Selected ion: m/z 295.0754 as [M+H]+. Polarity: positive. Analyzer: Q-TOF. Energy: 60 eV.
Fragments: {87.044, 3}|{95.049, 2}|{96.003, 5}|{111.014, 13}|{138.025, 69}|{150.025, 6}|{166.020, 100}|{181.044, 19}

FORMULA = C13H14N2O4S
GROUPS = carboxylic acid, amide, methoxy, benzene ring, thiazole
SMILES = COc1ccc2nc(NC(=O)CCCC(=O)O)sc2c1
